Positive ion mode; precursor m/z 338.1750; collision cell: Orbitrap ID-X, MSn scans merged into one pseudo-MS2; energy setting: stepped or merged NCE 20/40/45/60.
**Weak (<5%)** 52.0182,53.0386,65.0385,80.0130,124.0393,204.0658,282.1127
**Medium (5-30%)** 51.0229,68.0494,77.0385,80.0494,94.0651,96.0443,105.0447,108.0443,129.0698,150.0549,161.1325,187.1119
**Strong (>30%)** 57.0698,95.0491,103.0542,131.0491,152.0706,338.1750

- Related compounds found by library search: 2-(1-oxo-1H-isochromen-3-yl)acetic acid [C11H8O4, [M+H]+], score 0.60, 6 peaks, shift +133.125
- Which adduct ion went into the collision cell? [M+H]+
- Elemental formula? C21H23NO3
- Chemical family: Cinnamic acid amides
- What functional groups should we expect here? amide, benzene ring
- Structure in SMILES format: CC(C)(C)c1ccc(C=CC(=O)Nc2ccc3c(c2)OCCO3)cc1
